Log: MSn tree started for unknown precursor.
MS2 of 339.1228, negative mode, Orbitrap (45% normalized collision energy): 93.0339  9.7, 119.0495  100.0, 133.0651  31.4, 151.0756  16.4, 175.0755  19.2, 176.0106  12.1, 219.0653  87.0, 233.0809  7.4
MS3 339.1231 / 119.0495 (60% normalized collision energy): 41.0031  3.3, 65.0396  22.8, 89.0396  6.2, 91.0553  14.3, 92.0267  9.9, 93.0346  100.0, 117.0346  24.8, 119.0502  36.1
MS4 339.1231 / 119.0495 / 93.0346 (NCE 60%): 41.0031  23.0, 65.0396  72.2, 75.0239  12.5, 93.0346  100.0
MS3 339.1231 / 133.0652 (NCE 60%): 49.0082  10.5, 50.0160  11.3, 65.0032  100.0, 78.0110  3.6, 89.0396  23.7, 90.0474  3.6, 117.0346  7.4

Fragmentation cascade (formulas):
C20H19O5-, minus C12H12O4 gives C8H7O-, minus C2H2 gives C6H5O-
C20H19O5-, minus C11H10O4 gives C9H9O-
1. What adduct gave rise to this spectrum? [M-H]-
2. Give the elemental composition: C20H20O5
3. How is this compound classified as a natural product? Shikimates and Phenylpropanoids; Flavonoids
4. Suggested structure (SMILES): CC(C)=CCc1c(O)cc(O)c2c1OC(c1ccc(O)cc1)CC2=O
5. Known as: 8-Prenylnaringenin
